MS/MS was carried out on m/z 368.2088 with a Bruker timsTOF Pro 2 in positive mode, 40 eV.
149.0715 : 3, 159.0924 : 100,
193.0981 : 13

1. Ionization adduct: [M+H]+
2. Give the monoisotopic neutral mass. 367.2008
3. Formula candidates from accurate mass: C20H25N5O2 (+1.9 ppm), C19H29NO6 (+5.5 ppm), C12H26FN7O5 (+9.7 ppm); 35 CHNOPSFCl formulas within 10 ppm
4. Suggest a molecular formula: C20H25N5O2
5. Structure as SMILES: CC1Cc2c(C(=O)NCCc3nc4ccccc4n3C)nn(C)c2C(C)O1
